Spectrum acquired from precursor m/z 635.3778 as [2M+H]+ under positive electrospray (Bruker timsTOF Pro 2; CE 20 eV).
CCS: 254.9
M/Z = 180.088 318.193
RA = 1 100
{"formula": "C16H23N5O2", "groups": "amide", "name": "2-(2-methylcyclohexyl)-N-(1-{8-oxo-7H,8H-[1,2,4]triazolo[4,3-a]pyrazin-3-yl}ethyl)acetamide", "smiles": "C(C)(NC(=O)CC1CCCCC1C)c1nnc2c(=O)[nH]ccn12"}
